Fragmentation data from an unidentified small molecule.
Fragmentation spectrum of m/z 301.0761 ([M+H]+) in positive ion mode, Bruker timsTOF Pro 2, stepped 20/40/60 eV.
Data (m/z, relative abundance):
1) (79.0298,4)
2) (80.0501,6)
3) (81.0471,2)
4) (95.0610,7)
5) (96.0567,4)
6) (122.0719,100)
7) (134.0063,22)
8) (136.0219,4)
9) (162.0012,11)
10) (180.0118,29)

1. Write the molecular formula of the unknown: C14H12N4O2S
2. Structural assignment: O=C(OCCNc1ncccn1)c1cnc2ccsc2c1
